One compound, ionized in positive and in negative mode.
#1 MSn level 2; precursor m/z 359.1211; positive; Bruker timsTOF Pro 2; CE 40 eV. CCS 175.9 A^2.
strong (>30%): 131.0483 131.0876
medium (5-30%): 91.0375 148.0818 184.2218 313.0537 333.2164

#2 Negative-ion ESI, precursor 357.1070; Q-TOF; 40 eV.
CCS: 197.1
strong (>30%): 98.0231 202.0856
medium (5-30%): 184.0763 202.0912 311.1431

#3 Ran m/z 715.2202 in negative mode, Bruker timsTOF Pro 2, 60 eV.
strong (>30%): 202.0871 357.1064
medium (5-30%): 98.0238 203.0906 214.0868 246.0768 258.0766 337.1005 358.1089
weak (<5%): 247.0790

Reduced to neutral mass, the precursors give 358.1138 from 359.1211 as [M+H]+; 358.1143 from 357.1070 as [M-H]-; 358.1137 from 715.2202 as [2M-H]-.
Elemental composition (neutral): C16H17F3N2O4
Interpreted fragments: from the [2M-H]- precursor, 357.1064 C16H16F3N2O4-; 258.0766 C14H12NO4-; 246.0768 C13H12NO4-; 202.0871 C12H12NO2-; 98.0238 C4H4NO2-
2D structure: O=C(O)c1cccc(CCNC(=O)C2CC(=O)N(CC(F)(F)F)C2)c1
